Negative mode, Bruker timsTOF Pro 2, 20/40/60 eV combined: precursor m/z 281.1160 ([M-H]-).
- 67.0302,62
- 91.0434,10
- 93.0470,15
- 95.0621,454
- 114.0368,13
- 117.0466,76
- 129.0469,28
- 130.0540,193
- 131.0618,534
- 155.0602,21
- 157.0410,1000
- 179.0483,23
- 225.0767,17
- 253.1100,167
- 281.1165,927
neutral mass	282.1229
formula	C14H14N6O
fragments	95.0621 C5H7N2-; 67.0302 C3H3N2-
smiles	CCn1cc(C(=O)Nc2ccc(-n3ccnn3)cc2)cn1
name	1-ethyl-N-[4-(1H-1,2,3-triazol-1-yl)phenyl]-1H-pyrazole-4-carboxamide
